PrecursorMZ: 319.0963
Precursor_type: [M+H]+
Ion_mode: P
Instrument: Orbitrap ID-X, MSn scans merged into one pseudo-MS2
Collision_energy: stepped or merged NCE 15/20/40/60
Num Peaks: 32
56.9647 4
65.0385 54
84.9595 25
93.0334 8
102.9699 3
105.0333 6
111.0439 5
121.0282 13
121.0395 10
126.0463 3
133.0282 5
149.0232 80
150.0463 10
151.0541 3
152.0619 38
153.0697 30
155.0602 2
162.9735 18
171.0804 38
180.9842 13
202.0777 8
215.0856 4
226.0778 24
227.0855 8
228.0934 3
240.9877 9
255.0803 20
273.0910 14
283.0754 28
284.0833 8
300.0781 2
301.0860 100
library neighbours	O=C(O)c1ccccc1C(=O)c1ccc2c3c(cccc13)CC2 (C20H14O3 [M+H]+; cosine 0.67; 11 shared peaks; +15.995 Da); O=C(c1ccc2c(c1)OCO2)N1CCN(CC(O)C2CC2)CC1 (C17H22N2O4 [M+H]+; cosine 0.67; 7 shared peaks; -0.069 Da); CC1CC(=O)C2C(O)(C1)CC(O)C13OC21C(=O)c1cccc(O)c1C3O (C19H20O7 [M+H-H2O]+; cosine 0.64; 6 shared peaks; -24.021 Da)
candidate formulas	C20H14O4 (-0.6 ppm), C12H16ClFN4O3 (-1.5 ppm), C15H23ClOS2 (+3.6 ppm), C11H23ClO6S (-4.3 ppm); 40 CHNOPSFCl formulas within 5 ppm
formula	C20H14O4
class	Benzene and substituted derivatives / Benzophenones
smiles	O=C(O)c1ccccc1C(=O)c1ccc(O)c(-c2ccccc2)c1
name	Fendizoic acid
